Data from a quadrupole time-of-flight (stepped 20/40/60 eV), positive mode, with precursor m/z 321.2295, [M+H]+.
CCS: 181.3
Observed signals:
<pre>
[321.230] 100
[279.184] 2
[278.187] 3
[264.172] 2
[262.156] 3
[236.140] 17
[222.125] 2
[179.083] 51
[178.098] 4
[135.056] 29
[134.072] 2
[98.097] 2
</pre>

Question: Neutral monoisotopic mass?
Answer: 320.2212
Question: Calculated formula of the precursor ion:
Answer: C17H29N4O2+
Question: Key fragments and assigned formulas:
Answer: 236.140 C12H18N3O2+; 179.083 C9H11N2O2+; 178.098 C9H12N3O+; 135.056 C7H7N2O+
Question: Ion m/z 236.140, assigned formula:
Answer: C12H18N3O2+
Question: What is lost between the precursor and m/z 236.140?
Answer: C5H11N
Question: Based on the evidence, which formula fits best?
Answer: C17H28N4O2
Question: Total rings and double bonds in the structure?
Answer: 6
Question: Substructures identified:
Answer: amide; tertiary amine; pyrazole
Question: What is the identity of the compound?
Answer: rac-1-[(5R,7S)-5,7-dimethyl-1H,4H,5H,7H-pyrano[3,4-c]pyrazole-3-carbonyl]-4-(propan-2-yl)-1,4-diazepane
Question: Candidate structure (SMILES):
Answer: CC1Cc2c(C(=O)N3CCCN(C(C)C)CC3)n[nH]c2C(C)O1
